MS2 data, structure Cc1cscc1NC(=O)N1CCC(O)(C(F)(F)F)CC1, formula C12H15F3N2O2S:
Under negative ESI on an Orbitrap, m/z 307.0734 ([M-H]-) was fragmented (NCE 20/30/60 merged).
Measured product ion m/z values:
# Abundant [above 30% of base peak]
237.070 [C11H13N2O2S-]	68.995 [CF3-]	41.998 [CNO-]
# Less abundant [5-30%]
307.073 [C12H14F3N2O2S-]	168.064 [C6H9F3NO-]	167.028 [C7H7N2OS-]	155.028 [C6H7N2OS-]	112.022 [C5H6NS-]	98.061 [C5H8NO-]	69.034 [C4H5O-]	41.003 [C2HO-]
# Low abundance [below 5%]
56.050 [C3H6N-]
